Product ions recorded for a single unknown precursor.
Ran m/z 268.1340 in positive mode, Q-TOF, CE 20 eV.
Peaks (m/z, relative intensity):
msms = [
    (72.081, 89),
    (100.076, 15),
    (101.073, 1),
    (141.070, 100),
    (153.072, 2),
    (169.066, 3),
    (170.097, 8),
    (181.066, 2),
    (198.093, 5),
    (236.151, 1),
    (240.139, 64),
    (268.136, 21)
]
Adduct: [M+H-NH3]+
Formula: C17H20N2O2
Smiles: NC(=O)C(C)(C)CNC(=O)Cc1cccc2ccccc12
